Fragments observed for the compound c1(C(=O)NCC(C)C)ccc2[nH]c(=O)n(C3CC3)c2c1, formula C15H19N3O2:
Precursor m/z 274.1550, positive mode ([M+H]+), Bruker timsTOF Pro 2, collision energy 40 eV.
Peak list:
119.0606:100 130.0523:7 130.0656:12 131.0667:11 132.0682:10 134.0477:64 145.0764:7 147.0558:37 147.0924:9 173.0715:39 175.0872:49 201.0666:45
